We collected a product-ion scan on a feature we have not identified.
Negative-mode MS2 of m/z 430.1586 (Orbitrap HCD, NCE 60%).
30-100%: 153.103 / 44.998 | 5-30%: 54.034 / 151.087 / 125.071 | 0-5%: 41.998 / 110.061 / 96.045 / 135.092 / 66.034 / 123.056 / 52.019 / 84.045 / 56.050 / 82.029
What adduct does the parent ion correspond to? [M+HCOO]-
Neutral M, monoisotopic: 385.1613
Determine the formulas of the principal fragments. 153.103 C8H13N2O-, 151.087 C8H11N2O-, 54.034 C3H4N-
Which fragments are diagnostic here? 41.998 = cyanate
MolecularFormula: C18H22F3N3O3
Enter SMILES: O=C(NC1CC1)C1CCCN1C(=O)NCCc1ccc(OC(F)(F)F)cc1
